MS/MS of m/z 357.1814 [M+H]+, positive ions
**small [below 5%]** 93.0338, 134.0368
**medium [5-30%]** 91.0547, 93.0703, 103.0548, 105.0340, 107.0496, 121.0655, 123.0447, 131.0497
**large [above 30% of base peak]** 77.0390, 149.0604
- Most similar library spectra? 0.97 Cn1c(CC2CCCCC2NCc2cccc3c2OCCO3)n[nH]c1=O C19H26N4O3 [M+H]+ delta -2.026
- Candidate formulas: C20H24N2O4 (+1.4 ppm), C17H31ClF2OS (-3.1 ppm), C11H29N6O3PS (-5.1 ppm), C15H33ClN2OS2 (+5.2 ppm); 61 CHNOPSFCl formulas within 10 ppm
- Which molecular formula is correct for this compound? C20H24N2O4
- Structurally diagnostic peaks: 91.0547 = benzyl/tropylium; 77.0390 = phenyl
- Number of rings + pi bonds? 10
- Functional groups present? methoxy, tertiary amine, benzene ring, pyridine, pyrrolidine
- Tentative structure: COC1CC(COc2cccnc2)N(Cc2cccc3c2OCCO3)C1
- Instrument: Bruker timsTOF Pro 2
- Energy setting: 60 eV
- Collision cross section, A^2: 179.8
